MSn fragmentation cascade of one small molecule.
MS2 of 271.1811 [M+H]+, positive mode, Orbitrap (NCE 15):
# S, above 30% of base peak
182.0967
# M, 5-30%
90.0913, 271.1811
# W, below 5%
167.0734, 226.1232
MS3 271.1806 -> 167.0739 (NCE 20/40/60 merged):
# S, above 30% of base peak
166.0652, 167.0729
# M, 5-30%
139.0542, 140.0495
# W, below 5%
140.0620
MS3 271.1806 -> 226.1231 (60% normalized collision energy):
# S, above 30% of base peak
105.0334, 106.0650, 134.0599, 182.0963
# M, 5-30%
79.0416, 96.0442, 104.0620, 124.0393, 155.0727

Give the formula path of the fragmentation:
C17H23N2O+ -(C5H14NO)-> C12H9N+
C17H23N2O+ -(C2H7N)-> C15H16NO+
1. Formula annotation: C17H22N2O
2. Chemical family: Benzenoids > Benzene and substituted derivatives > Benzylethers
3. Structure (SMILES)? C(COC(C)(c1ccccc1)c1ccccn1)N(C)C
4. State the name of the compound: UNII-WC177DTO9Q
